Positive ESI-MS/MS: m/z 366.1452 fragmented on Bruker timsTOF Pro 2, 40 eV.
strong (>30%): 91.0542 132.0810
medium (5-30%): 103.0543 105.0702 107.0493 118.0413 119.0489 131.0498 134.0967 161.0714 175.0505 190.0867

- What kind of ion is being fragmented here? [M+H]+
- Any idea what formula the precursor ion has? C20H20N3O4+
- m/z 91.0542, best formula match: C7H7+
- Elemental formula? C20H19N3O4
- Equivalents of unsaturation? 13
- What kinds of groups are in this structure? lactam; methoxy; benzene ring; morpholine
- Any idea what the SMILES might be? COc1cccc(-c2noc(C3OCC(=O)N(C)C3c3ccccc3)n2)c1
- What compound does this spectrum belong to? 6-[3-(3-methoxyphenyl)-1,2,4-oxadiazol-5-yl]-4-methyl-5-phenylmorpholin-3-one
